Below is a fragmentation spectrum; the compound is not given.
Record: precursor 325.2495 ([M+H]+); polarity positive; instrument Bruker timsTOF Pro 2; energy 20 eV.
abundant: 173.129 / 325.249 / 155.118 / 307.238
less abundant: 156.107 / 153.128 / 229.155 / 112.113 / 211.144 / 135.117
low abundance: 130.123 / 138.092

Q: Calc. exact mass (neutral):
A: 324.2413
Q: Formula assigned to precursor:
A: C18H33N2O3+
Q: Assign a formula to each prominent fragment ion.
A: 307.238 C18H31N2O2+, 229.155 C11H21N2O3+, 211.144 C11H19N2O2+, 173.129 C8H17N2O2+, 155.118 C8H15N2O+, 153.128 C10H17O+, 135.117 C10H15+, 112.113 C7H14N+
Q: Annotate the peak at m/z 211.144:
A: C11H19N2O2+
Q: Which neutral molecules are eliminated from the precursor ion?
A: H2O (water) to 307.238
Q: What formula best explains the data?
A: C18H32N2O3
Q: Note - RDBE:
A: 4
Q: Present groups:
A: alcohol, urea
Q: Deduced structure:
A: CC1(O)CCCN(C(=O)NC2CCOC3(CCCCC3)C2)CC1
